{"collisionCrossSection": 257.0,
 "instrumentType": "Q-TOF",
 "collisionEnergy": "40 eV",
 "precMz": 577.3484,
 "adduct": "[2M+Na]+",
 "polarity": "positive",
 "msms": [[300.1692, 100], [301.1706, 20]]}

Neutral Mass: 277.1790
Formula: C15H23N3O2
Fragments: 300.1692 C15H23N3NaO2+
